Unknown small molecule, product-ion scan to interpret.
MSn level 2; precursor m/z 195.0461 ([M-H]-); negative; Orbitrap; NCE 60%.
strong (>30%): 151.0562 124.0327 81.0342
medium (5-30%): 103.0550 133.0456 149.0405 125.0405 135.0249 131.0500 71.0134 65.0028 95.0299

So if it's [M-H]-, the molecule itself is 195.0461 + 1.0073 = 196.0534 Da.
How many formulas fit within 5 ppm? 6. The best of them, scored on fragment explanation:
C8H11F3S +0.1 ppm, 2%
C7H14Cl2N2 -0.1 ppm, 0%
C10H9FO3 -1.0 ppm, 100%
C5H10ClFN4O +3.4 ppm, 25%
C13H8O2 +4.8 ppm, 31%
Discriminating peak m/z 133.0456: C10H9FO3 explains as C9H6F-; C13H8O2 has no candidate.
Scoring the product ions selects C10H9FO3 (mass error -1.0 ppm, RDBE 6).
Product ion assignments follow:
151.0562 C9H8FO-, loss of carbon dioxide (CO2)
149.0405 C9H6FO-, loss of formic acid (or H2O + CO) (CH2O2)
133.0456 C9H6F-, loss of CH2O3
124.0327 C7H5FO-, loss of C3H3O2
103.0550 C8H7-, loss of C2HFO3
Substructure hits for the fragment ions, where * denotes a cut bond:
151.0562 *C1CCc2ccc(F)cc2O1
149.0405 *C1CCc2ccc(F)cc2O1
124.0327 *Cc1ccc(F)cc1O*
The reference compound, O=C(O)C1CCc2ccc(F)cc2O1, has the formula C10H9FO3.
